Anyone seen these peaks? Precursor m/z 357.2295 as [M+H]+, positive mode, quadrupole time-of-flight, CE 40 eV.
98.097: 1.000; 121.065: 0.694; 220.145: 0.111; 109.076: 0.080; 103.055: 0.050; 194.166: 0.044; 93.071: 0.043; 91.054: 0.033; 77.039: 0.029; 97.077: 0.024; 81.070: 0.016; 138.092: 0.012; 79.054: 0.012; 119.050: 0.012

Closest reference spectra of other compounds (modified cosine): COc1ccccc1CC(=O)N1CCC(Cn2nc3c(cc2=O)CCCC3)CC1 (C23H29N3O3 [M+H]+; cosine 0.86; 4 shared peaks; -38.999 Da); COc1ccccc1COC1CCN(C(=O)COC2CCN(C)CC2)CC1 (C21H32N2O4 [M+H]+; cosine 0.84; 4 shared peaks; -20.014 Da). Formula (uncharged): C20H28N4O2. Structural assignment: Cc1n[nH]c(C)c1C1CCCCCN1C(=O)NC1CCCc2occc21.
